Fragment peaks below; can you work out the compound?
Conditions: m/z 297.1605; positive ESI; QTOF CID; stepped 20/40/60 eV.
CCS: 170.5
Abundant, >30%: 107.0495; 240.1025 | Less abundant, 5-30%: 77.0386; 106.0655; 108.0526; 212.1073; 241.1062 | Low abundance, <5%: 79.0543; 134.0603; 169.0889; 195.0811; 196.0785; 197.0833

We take [M+H]+, so the intact neutral weighs 297.1605 - 1.0073 = 296.1532 Da.
With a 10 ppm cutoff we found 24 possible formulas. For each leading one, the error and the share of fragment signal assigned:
C12H26Cl2N4 -0.8 ppm, 75%
C15H21FN2O3 -1.3 ppm, 47%
C18H20N2O2 +2.5 ppm, 89%
C13H21ClN6 +5.4 ppm, 86%
C11H17FN8O +7.7 ppm, 52%
C18H20N2O2 is favoured by the fragmentation data (+2.5 ppm; RDBE 10).
Fragment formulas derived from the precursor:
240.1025 C15H14NO2+, loss of C3H7N
212.1073 C14H14NO+, loss of C4H7NO
134.0603 C8H8NO+, loss of C10H13NO
107.0495 C7H7O+, loss of C11H14N2O; hydroxybenzyl
106.0655 C7H8N+, loss of C11H13NO2
79.0543 C6H7+, loss of C12H14N2O2
77.0386 C6H5+, loss of C12H16N2O2; phenyl
Note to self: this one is Cc1ccc(C(=O)NC2CC2)cc1NCc1ccc(O)cc1, C18H20N2O2.
